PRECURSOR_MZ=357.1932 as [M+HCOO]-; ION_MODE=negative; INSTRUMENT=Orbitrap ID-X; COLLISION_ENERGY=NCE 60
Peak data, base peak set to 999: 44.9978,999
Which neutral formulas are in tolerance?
C18H24N4O (0.0 ppm), C15H25FN4O2 (-3.7 ppm), C13H24F4N4 (+4.1 ppm), C11H21FN10 (+4.9 ppm); 11 CHNOPSFCl formulas within 5 ppm
Anyone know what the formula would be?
C18H24N4O
Report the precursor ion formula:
C19H25N4O3-
Inferred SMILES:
CCc1ccc(CCNC(=O)C2CCCc3nnn(C)c32)cc1
State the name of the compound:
N-[2-(4-ethylphenyl)ethyl]-1-methyl-4,5,6,7-tetrahydro-1H-1,2,3-benzotriazole-7-carboxamide
